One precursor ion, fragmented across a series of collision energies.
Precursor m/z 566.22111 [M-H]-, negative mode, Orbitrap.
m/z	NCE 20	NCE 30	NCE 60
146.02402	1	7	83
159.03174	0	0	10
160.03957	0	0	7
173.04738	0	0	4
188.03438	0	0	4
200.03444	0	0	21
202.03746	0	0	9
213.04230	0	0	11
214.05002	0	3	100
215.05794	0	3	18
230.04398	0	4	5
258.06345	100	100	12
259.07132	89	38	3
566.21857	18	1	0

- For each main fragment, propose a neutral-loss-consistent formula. 259.07132 C13H11N2O4-; 214.05002 C12H8NO3-; 200.03444 C11H6NO3-
- Molecular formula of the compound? C32H30FN5O4
- Canonical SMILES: N#Cc1ccc(N2CCN(Cc3ccc(COc4cccc5c4CN(C4CCC(=O)NC4=O)C5=O)cc3)CC2)c(F)c1
- Any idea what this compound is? Mezigdomide
